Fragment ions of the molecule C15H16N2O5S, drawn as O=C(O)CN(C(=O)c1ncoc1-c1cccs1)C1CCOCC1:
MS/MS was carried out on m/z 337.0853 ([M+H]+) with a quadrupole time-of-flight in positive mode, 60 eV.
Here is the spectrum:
above 30% of base peak: m/z 110.991, 122.007
5-30%: m/z 94.996, 150.002, 177.996
below 5%: m/z 122.991
Ion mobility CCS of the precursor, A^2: 170.0
